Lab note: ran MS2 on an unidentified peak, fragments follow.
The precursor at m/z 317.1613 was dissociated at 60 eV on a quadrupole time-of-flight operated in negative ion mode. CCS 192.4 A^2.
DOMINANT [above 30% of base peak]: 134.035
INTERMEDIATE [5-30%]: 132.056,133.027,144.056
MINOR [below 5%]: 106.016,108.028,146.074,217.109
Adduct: [M-H]-
Neutral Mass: 318.1692
Fragments: 217.109 C11H13N4O-; 146.074 C8H8N3-; 144.056 C8H6N3-; 134.035 C6H4N3O-; 132.056 C7H6N3-
Formula: C16H22N4O3
Rdbe: 8
Smiles: C(O)(C(=O)N1CCC(n2c(=O)[nH]c3cccnc32)CC1)C(C)C
